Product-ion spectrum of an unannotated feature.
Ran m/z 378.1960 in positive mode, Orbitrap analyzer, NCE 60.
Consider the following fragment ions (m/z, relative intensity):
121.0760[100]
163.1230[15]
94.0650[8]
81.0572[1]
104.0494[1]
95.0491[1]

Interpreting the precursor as [M+NH4]+ gives M = 378.1960 - 18.0338, i.e. 360.1622 Da.
Taking C18H24N4O2S from the 37 candidates at 5 ppm (+0.5 ppm error, RDBE 9).
Peak-by-peak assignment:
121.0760 C7H9N2+, loss of C11H19N3O2S
94.0650 C6H8N+, loss of C12H20N4O2S
Everything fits CC(C)(c1ccccc1)c1nnc(NC(=O)N2CCCC(CO)C2)s1, a C18H24N4O2S molecule.
